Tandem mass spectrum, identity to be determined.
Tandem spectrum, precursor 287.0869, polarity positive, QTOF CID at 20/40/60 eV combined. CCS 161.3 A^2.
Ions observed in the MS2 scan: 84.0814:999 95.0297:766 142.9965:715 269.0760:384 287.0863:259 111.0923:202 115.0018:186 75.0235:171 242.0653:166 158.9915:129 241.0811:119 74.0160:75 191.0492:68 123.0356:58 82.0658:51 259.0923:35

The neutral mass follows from [M+H]+ as 287.0869 - 1.0073 = 286.0796 Da.
My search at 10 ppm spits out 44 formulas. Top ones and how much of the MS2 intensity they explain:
C12H15FN2O3S +3.1 ppm, 100%
C10H12F2N6S -5.6 ppm, 83%
C15H14N2O2S +7.1 ppm, 77%
Flag: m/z 269.0760 has no C10H12F2N6S-derived formula; C12H15FN2O3S gives C12H14FN2O2S+.
The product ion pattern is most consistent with C12H15FN2O3S (mass error +3.1 ppm, RDBE 6).
Fragment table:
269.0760 C12H14FN2O2S+, loss of water (H2O)
242.0653 C11H13FNO2S+, loss of formamide (or NH3 + CO) (CH3NO)
158.9915 C6H4FO2S+, loss of C6H12N2O
142.9965 C6H4FOS+, loss of C6H12N2O2
115.0018 C5H4FS+, loss of C7H12N2O3
111.0923 C6H11N2+, loss of C6H5FO3S
95.0297 C6H4F+, loss of C6H12N2O3S
84.0814 C5H10N+, loss of C7H6FNO3S
75.0235 C6H3+, loss of C6H13FN2O3S
Hit: 4-fluoro-N-(2-oxoazepan-3-yl)benzene-1-sulfonamide, C12H15FN2O3S, O=C1NCCCCC1NS(=O)(=O)c1ccc(F)cc1
